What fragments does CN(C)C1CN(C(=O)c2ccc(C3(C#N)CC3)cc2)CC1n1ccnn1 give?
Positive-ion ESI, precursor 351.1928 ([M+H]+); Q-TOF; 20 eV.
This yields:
Abundant, above 30% of base peak: 170.061, 282.161, 308.164, 351.193. Less abundant, 5-30%: 323.187. Low abundance, below 5%: 87.092, 96.081, 237.104, 239.118, 256.143.
Collision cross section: 193.5
